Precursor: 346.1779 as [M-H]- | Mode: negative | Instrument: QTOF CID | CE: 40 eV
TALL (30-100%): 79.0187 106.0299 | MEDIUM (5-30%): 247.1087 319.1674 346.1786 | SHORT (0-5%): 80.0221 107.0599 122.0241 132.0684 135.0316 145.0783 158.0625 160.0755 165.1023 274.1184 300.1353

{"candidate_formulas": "C18H25N3O4 (+1.9 ppm), C13H26ClN7O2 (+4.4 ppm), C13H23F2N7O2 (-8.5 ppm); 35 CHNOPSFCl formulas within 10 ppm", "formula": "C18H25N3O4", "fragments": "319.1674 C17H23N2O4-; 106.0299 C6H4NO-; 79.0187 C5H3O-", "name": "5-cyano-N-{[3-ethoxy-1-(morpholin-4-yl)cyclobutyl]methyl}-2-methylfuran-3-carboxamide", "smiles": "CCOC1CC(CNC(=O)c2cc(C#N)oc2C)(N2CCOCC2)C1"}
